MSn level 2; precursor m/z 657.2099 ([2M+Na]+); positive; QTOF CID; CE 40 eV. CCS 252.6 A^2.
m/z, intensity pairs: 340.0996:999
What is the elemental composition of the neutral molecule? C14H20FNO4S.
